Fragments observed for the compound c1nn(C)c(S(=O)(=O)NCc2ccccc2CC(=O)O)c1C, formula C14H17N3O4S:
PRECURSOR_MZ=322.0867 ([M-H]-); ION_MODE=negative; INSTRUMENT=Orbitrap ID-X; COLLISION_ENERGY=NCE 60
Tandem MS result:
strong (>30%): 77.9650 174.0336
medium (5-30%): 63.9620 64.9698 79.9807
weak (<5%): 95.0484 110.0720
